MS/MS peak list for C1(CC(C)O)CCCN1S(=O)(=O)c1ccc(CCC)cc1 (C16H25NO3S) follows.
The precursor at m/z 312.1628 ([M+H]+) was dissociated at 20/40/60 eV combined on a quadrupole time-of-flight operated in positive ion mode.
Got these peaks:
Mass  int  ion
91.055  76  C7H7+
117.070  7  C9H9+
119.086  49  C9H11+
183.048  25  C9H11O2S+
252.106  100  C13H18NO2S+
254.102  7
294.152  7  C16H24NO2S+
Ion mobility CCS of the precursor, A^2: 171.0
